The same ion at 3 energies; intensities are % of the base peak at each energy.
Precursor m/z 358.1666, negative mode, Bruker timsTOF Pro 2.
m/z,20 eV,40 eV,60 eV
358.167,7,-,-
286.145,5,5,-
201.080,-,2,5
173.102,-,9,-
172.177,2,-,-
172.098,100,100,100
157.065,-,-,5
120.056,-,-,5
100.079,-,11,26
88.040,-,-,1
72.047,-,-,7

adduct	[M-H]-
fragments	172.098 C8H14NO3-, 100.079 C5H10NO-
formula	C20H25NO5
smiles	C1CC(N(CCC(=O)O)C(=O)Cc2coc3cc(C)c(C)cc23)CCO1
